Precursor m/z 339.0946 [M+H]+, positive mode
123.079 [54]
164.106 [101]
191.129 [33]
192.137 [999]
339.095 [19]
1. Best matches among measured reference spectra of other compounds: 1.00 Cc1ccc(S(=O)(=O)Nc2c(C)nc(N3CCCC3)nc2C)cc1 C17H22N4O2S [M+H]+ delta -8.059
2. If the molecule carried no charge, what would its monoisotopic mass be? 338.0871
3. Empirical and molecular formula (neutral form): C14H18N4O2S2
4. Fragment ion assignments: 192.137 C10H16N4+; 164.106 C8H12N4+; 123.079 C6H9N3+
5. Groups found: sulfonamide; pyrrolidine; thiophene; pyrimidine
6. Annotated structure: Cc1nc(N2CCCC2)nc(C)c1NS(=O)(=O)c1cccs1
7. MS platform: Orbitrap ID-X
8. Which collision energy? 45% (normalized)
